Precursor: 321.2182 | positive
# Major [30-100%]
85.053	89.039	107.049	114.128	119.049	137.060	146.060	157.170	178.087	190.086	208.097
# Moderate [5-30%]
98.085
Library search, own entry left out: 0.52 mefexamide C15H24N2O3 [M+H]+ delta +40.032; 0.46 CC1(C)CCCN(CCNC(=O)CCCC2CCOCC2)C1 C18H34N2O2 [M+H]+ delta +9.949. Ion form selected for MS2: [M+H]+. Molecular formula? C18H28N2O3. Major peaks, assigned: 208.097 C11H14NO3+, 190.086 C11H12NO2+, 157.170 C9H21N2+, 146.060 C9H8NO+, 137.060 C8H9O2+, 119.049 C8H7O+, 107.049 C7H7O+, 85.053 C4H7NO+. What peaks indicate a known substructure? 107.049 = hydroxybenzyl. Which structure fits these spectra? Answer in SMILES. CC(C)CC1CN(C)CCN1C(=O)COc1ccc(CO)cc1. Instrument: Bruker timsTOF Pro 2. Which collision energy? 40 eV. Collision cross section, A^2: 177.7.
